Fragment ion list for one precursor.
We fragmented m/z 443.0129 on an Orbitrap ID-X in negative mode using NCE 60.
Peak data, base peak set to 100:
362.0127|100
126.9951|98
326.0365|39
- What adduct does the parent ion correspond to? [M-H]-
- Suggest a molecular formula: C22H15Cl3N2O2
- What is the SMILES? Cc1cc(C(C#N)c2ccc(Cl)cc2)c(Cl)cc1NC(=O)c1cc(Cl)ccc1O
- Exam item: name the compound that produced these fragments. ZT-1a
